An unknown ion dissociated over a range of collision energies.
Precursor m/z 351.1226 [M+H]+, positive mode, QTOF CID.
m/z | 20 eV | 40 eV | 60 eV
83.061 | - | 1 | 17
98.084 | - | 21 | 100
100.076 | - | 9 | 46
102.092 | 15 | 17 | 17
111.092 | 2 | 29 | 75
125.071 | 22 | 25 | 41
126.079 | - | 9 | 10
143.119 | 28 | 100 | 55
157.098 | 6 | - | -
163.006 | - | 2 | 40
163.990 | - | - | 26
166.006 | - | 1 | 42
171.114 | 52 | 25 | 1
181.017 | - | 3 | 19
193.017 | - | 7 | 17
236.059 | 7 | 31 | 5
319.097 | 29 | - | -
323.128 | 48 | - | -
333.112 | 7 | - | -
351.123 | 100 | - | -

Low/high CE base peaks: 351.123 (C16H20ClN4O3+) / 98.084 (C5H10N2+).
{"formula": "C16H19ClN4O3", "smiles": "c1(=O)[nH]c(CN2CCN(CCOC)C(=O)C2)nc2ccc(Cl)cc12"}
